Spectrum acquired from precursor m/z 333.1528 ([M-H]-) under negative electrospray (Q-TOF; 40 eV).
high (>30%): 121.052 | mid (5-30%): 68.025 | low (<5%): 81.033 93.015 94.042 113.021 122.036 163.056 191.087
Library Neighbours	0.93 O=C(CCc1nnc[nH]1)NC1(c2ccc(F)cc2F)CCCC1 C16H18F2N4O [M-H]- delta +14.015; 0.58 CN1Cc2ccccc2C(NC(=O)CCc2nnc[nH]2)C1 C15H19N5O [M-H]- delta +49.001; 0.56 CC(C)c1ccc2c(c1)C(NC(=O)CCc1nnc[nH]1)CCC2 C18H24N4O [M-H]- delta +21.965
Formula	C17H20F2N4O
Groups	amide; benzene ring; aryl fluoride
Smiles	O=C(CCc1nnc[nH]1)NC1(c2ccc(F)cc2F)CCCCC1
